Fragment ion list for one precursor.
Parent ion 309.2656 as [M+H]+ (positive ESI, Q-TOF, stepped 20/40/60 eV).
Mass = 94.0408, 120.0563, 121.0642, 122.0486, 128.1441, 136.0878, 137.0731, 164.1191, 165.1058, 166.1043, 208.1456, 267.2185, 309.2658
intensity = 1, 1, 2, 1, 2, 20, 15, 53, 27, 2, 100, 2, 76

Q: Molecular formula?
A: C17H32N4O
Q: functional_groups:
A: amide, tertiary amine, pyrazole
Q: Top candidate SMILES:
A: CCn1nc(C(C)C)cc1C(=O)NCCN(C(C)C)C(C)C
